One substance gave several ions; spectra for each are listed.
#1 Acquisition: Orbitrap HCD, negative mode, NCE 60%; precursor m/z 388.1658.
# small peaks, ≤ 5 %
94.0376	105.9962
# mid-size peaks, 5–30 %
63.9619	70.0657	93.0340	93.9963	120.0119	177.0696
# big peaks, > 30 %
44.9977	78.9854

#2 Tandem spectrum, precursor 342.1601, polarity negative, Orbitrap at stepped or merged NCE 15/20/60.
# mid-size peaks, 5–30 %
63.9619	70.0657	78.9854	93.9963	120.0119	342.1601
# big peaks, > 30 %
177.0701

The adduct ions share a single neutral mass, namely 343.1676 from 388.1658 as [M+HCOO]-, 343.1674 from 342.1601 as [M-H]-.
Q: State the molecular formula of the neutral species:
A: C14H25N5O3S
Q: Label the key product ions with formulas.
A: from the [M+HCOO]- precursor, 177.0696 C6H13N2O2S-, 120.0119 C3H6NO2S-, 93.9963 CH4NO2S-, 78.9854 CH3O2S-, 63.9619 O2S-
Q: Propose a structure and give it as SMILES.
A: n1c(C)c(NC(=O)N2CCCN(S(C)(=O)=O)CC2)c(C)n1CC
